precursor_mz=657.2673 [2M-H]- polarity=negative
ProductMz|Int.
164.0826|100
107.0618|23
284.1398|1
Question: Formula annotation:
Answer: C17H19N3O4
Question: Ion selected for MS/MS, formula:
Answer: C34H37N6O8-
Question: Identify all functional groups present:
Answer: carboxylic acid, amide, benzene ring, pyrimidine
Question: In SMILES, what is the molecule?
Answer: Cc1ncc(C(=O)N(C)Cc2ccc(OCC(=O)O)cc2)c(C)n1
Question: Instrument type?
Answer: Bruker timsTOF Pro 2
Question: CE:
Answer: 60 eV
Question: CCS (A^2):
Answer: 252.5
